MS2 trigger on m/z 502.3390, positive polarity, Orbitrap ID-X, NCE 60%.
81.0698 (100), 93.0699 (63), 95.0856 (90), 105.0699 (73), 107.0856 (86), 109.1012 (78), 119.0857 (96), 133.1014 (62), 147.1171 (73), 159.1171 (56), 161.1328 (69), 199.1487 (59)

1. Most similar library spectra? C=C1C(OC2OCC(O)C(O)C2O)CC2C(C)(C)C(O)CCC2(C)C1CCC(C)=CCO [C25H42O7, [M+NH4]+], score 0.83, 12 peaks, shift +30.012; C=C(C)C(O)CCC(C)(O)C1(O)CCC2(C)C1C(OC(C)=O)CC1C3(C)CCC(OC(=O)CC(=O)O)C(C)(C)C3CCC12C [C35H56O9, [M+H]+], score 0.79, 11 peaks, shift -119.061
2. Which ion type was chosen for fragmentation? [M+NH4]+
3. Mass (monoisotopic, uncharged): 484.3036
4. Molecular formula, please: C26H44O8
5. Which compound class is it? Terpene glycosides
6. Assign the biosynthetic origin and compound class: Terpenoids / Diterpenoids
7. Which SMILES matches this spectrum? C=C1C(OC2OC(CO)C(O)C(O)C2O)CC2C(C)(C)C(O)CCC2(C)C1CCC(C)=CCO
8. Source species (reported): Acanthospermum hispidum
